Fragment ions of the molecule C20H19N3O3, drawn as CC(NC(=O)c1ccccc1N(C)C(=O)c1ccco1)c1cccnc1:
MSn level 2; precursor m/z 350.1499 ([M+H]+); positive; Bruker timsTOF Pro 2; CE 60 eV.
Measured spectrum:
**tall [over 30%]** 95.014 [C5H3O2+]
**medium [5 to 30%]** 106.066 [C7H8N+],108.045 [C6H6NO+]
**short [up to 5%]** 144.081 [C10H10N+]
